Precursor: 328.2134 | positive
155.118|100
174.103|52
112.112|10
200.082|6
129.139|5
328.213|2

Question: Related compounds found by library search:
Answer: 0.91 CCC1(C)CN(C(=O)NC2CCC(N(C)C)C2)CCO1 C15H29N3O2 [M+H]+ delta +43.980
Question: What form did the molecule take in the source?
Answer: [M+H]+
Question: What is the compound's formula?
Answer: C18H25N5O
Question: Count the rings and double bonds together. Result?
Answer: 9
Question: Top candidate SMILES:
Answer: CCN1CCC(NC(=O)Nc2ccnn2-c2ccccc2C)CC1
Question: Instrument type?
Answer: Orbitrap ID-X
Question: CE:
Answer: NCE 30
